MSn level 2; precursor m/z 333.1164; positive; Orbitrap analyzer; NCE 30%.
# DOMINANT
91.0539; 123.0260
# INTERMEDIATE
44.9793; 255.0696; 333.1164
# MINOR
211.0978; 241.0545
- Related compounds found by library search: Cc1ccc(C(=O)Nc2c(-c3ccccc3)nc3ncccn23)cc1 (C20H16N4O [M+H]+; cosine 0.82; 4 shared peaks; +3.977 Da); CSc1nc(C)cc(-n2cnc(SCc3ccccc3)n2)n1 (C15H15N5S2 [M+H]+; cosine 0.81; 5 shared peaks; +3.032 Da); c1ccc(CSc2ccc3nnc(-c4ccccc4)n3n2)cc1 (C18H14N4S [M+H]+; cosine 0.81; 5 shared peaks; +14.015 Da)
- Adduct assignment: [M+H]+
- Identify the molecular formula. C19H16N4S
- What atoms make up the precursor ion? C19H17N4S+
- Assign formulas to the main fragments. 255.0696 C13H11N4S+; 91.0539 C7H7+
- Inferred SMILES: Cn1nc(-c2ccccc2)c2c(=S)n(Cc3ccccc3)ncc21
- Annotated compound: 5-benzyl-1-methyl-3-phenyl-1,5-dihydro-4H-pyrazolo[3,4-d]pyridazine-4-thione
